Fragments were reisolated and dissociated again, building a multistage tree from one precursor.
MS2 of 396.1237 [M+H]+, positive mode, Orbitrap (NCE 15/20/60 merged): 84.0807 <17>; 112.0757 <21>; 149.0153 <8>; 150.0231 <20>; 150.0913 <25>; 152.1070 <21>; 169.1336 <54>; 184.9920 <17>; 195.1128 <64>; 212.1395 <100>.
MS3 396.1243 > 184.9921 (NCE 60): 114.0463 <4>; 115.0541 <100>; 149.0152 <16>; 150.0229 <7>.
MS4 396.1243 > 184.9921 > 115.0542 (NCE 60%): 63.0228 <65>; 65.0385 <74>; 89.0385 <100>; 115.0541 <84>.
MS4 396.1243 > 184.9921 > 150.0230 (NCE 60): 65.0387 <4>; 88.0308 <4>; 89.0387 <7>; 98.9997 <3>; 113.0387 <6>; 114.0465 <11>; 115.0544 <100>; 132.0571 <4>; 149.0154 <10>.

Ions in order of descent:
C19H24Cl2N3O2+ -(C10H17N3O2)-> C9H7Cl2+ -(Cl2)-> C9H7+
C19H24Cl2N3O2+ -(C10H17N3O2)-> C9H7Cl2+ -(Cl)-> C9H7Cl+
Best-fit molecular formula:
C19H23Cl2N3O2
Give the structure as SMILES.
O=C1CC(C2CCCCN2C(=O)NC2CCc3c2ccc(Cl)c3Cl)CN1
